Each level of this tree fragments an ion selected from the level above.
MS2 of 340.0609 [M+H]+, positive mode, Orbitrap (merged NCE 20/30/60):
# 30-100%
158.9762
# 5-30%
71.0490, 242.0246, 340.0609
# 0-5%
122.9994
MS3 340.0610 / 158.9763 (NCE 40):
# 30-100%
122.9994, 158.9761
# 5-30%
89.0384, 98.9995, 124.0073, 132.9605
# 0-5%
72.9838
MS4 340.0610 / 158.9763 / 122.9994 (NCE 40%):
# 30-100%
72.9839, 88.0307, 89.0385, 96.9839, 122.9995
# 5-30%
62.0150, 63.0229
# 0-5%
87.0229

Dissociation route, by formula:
C15H16Cl2N3O2+, minus C8H11N3O2 gives C7H5Cl2+, minus ClH gives C7H4Cl+
Composition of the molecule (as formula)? C15H15Cl2N3O2
Give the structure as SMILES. O=C(Nc1cnn(Cc2ccc(Cl)c(Cl)c2)c1)C1CCCO1
